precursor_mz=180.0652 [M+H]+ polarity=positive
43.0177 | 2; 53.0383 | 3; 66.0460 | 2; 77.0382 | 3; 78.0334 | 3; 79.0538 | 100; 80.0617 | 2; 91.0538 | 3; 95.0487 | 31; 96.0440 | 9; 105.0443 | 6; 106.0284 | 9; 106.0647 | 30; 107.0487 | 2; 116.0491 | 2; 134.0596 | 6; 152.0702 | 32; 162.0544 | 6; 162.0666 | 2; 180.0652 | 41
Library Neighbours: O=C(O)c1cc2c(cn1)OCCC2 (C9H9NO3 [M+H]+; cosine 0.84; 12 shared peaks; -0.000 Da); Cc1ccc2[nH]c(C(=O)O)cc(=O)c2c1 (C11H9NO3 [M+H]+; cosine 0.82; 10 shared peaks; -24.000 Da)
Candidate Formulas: C7H11F2NS (-0.6 ppm), C9H9NO3 (-1.8 ppm), C4H10ClN5O (+3.0 ppm)
Formula: C9H9NO3
Neutral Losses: CO (carbon monoxide) to 152.0702
Class: Organoheterocyclic compounds > Pyridines and derivatives
Smiles: [nH]1c2c(cc(C(=O)O)c1=O)CCC2
Instrument: Orbitrap ID-X
Collision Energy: NCE 60
